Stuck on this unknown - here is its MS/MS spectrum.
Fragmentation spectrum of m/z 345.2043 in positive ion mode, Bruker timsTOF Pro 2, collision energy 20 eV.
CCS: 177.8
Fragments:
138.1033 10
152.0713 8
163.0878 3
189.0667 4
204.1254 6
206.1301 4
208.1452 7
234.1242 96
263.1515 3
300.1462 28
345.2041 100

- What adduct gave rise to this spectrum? [M+H]+
- Give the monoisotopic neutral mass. 344.1961
- The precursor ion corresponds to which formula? C17H25N6O2+
- For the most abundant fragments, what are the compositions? 300.1462 C15H18N5O2+; 234.1242 C12H16N3O2+; 208.1452 C11H18N3O+; 152.0713 C8H10NO2+; 138.1033 C7H12N3+
- Give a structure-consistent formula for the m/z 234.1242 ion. C12H16N3O2+
- What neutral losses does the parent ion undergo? C2H7N (dimethylamine or ethylamine) to 300.1462
- Which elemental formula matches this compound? C17H24N6O2
- Degree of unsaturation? 9
- What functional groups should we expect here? amide, lactam, imidazole, pyrazole
- Canonical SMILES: CCN1C(=O)CCC(C(=O)N(C)Cc2cc[nH]n2)C1c1nccn1C
